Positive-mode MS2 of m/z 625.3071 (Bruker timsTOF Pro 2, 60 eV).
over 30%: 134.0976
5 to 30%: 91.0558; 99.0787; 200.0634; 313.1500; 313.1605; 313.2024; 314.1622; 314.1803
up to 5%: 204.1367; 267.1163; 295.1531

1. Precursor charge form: [2M+H]+
2. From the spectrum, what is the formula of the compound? C15H24N2O3S
3. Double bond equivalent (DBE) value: 5
4. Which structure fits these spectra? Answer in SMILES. CC(NCc1ccc(S(=O)(=O)N(C)C)cc1)C1CCCO1
